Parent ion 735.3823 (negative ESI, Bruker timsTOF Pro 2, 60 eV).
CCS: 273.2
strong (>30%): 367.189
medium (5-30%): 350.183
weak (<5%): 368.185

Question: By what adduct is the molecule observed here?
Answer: [2M-H]-
Question: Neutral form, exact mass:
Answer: 368.1961
Question: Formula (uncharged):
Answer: C19H24N6O2
Question: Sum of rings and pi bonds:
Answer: 11
